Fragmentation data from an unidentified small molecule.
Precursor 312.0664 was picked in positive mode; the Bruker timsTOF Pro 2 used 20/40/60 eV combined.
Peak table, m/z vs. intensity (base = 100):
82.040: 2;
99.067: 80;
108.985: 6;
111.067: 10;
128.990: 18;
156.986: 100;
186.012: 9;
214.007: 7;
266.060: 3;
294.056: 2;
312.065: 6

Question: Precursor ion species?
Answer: [M+H]+
Question: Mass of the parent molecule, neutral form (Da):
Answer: 311.0585
Question: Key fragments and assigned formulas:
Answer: 266.060 C11H10ClFN5+; 214.007 C9H6ClFNO2+; 186.012 C8H6ClFNO+; 156.986 C7H3ClFO+; 128.990 C6H3ClF+; 111.067 C4H7N4+; 99.067 C3H7N4+
Question: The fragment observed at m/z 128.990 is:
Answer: C6H3ClF+
Question: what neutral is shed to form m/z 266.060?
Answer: CH2O2
Question: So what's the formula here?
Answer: C12H11ClFN5O2
Question: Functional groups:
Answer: amide, benzene ring, aryl fluoride, aryl chloride
Question: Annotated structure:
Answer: Cc1nc(NC(=O)CNC(=O)c2c(F)cccc2Cl)n[nH]1
